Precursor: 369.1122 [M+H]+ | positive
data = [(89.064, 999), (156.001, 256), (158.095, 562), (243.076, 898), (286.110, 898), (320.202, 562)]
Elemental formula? C19H17ClN4O2
Canonical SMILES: Cc1c(C(=O)Nc2ccccc2CC(N)=O)n[nH]c1-c1ccc(Cl)cc1
Which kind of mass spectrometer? Bruker timsTOF Pro 2
Energy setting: 40 eV
Collision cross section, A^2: 286.2
